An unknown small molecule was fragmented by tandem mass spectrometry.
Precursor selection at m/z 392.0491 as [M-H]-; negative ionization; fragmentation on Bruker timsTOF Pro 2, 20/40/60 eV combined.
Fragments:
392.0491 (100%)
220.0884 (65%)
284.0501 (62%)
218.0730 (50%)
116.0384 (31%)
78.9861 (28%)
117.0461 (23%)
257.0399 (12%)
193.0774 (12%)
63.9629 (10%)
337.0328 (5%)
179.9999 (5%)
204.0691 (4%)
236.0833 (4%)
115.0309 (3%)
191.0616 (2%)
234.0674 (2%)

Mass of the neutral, [M-H]- basis: 392.0491 + 1.0073 = 393.0564 Da
Elemental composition C15H15N5O4S2 (-0.4 ppm, RDBE 11), picked from 191 formulas within 10 ppm.
Working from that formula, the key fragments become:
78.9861 CH3O2S-, loss of C14H11N5O2S
63.9629 O2S-, loss of C15H14N5O2S
Explained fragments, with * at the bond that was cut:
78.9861 *S(C)(=O)=O
The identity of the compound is CS(=O)(=O)Cc1ccccc1NS(=O)(=O)c1cccc(-n2cnnn2)c1, formula C15H15N5O4S2.
